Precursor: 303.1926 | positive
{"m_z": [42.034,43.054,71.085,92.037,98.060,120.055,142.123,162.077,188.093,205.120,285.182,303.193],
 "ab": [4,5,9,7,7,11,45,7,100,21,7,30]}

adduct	[M+H]+
candidate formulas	C15H22N6O (-0.6 ppm), C17H25F3O (-1.4 ppm), C7H24ClFN10 (-1.6 ppm), C20H24F2 (+2.4 ppm), C12H23FN6O2 (-4.4 ppm); 8 CHNOPSFCl formulas within 5 ppm
formula	C15H22N6O
fragments	205.120 C9H13N6+, 188.093 C9H10N5+, 142.123 C8H16NO+, 120.055 C6H6N3+, 71.085 C5H11+
smiles	CCC(CC)C(=O)NCCNc1ccc(-n2cccn2)nn1
name	2-ethyl-N-(2-{[6-(1H-pyrazol-1-yl)-3-pyridazinyl]amino}ethyl)butanamide
instrument	Orbitrap ID-X, MSn scans merged into one pseudo-MS2
collision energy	NCE 20/30/40/60 merged
